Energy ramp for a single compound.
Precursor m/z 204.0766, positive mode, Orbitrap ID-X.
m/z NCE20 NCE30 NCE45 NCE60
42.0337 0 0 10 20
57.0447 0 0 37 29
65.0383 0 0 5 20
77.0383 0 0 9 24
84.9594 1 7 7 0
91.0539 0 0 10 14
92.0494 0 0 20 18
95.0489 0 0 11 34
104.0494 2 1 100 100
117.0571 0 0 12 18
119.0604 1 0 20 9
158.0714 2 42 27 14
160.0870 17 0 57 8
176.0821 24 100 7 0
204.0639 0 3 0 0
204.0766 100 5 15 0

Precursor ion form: [M+H]+. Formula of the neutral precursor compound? C10H9N3O2. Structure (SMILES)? Cn1cnc(-c2ccc(C(=O)O)cc2)n1.
